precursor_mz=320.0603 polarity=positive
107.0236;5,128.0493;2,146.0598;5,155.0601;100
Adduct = [M+H]+
Candidate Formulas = C16H9N5OS (+0.8 ppm), C8H10F5N5OS (+1.3 ppm), C8H19ClN3O4PS (+2.5 ppm), C11H13NO10 (-2.9 ppm); 36 CHNOPSFCl formulas within 5 ppm
Formula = C16H9N5OS
Smiles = c1coc(-c2nn3c(-c4ccc5ccccc5n4)nnc3s2)c1
Instrument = Orbitrap ID-X
Collision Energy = NCE 60%
